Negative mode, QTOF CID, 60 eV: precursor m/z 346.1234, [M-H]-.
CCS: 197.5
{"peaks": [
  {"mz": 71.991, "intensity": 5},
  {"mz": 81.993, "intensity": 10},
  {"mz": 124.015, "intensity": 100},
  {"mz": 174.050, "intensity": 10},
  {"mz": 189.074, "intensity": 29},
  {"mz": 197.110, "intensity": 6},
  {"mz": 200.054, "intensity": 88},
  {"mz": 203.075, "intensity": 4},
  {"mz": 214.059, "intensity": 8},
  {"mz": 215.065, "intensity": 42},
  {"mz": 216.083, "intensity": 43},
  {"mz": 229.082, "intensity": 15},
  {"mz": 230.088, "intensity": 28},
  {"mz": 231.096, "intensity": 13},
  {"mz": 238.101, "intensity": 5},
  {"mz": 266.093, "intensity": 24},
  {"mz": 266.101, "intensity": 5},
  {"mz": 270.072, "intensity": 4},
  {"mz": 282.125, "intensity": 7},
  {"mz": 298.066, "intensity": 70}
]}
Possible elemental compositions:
C17H21N3O3S (+0.9 ppm), C13H24ClF2NO5 (-1.2 ppm), C12H24F3N3OS2 (-1.8 ppm); 70 CHNOPSFCl formulas within 10 ppm
Suggest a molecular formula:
C17H21N3O3S
Product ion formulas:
298.066 C15H12N3O2S-, 215.065 C12H11N2S-, 200.054 C12H10NS-
Calculate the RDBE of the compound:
9
Tentative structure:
COC(=O)NCC(=O)Nc1nc(-c2ccc(C(C)(C)C)cc2)cs1
Record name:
methyl N-({[4-(4-tert-butylphenyl)-1,3-thiazol-2-yl]carbamoyl}methyl)carbamate
